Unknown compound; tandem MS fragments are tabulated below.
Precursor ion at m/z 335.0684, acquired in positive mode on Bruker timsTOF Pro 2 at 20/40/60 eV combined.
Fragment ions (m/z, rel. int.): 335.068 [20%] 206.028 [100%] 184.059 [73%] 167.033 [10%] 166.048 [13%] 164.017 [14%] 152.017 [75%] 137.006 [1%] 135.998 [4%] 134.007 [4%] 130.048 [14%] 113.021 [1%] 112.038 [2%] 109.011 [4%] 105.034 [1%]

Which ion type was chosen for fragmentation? [M+H]+. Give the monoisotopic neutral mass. 334.0599. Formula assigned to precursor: C13H14F3N2O3S+. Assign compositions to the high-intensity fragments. 166.048 C6H7F3NO+, 130.048 C3H7F3NO+. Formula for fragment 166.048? C6H7F3NO+. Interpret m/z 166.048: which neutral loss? C7H7NO2S. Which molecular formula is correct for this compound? C13H13F3N2O3S. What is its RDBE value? 7. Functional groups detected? amide, alcohol, benzene ring, trifluoromethyl. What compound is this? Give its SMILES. O=C(CCn1sc2ccccc2c1=O)NCC(O)C(F)(F)F.
